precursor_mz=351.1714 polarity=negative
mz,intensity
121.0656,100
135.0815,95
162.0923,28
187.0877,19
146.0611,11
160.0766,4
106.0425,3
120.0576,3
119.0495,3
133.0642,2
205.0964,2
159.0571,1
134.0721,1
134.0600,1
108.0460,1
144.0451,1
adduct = [M-H]-
candidate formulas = C21H24N2O3 (0.0 ppm), C17H28F3O2P (+2.2 ppm), C14H29N2O6P (+6.7 ppm); 46 CHNOPSFCl formulas within 10 ppm
formula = C21H24N2O3
fragments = 187.0877 C11H11N2O-; 162.0923 C10H12NO-; 160.0766 C10H10NO-; 146.0611 C9H8NO-; 135.0815 C9H11O-; 121.0656 C8H9O-; 120.0576 C8H8O-; 106.0425 C7H6O-
rdbe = 11
smiles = C1CCCc2cc(C(=O)NC3COc4c3ccc(C)c4C)c(=O)[nH]c2C1
name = N-(6,7-dimethyl-2,3-dihydro-1-benzofuran-3-yl)-2-oxo-1H,2H,5H,6H,7H,8H,9H-cyclohepta[b]pyridine-3-carboxamide
instrument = Bruker timsTOF Pro 2
collision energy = 60 eV
ccs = 198.6
